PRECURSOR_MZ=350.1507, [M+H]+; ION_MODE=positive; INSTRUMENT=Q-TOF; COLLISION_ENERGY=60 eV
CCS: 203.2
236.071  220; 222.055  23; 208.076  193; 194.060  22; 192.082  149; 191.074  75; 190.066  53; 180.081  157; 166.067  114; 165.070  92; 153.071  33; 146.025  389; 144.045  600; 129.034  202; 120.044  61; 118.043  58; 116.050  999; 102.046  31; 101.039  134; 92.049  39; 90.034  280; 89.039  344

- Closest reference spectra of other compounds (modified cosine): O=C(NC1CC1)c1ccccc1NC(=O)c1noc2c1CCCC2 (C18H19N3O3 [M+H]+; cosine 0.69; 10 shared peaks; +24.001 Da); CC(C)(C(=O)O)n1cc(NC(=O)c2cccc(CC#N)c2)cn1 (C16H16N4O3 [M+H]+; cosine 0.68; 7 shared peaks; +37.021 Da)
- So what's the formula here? C20H19N3O3
- Which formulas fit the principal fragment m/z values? 236.071 C15H10NO2+, 208.076 C14H10NO+, 146.025 C8H4NO2+, 144.045 C9H6NO+, 129.034 C9H5O+, 116.050 C8H6N+, 90.034 C6H4N+, 89.039 C7H5+
- Proposed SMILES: CCCNC(=O)c1ccccc1NC(=O)c1ccc(-c2cnco2)cc1
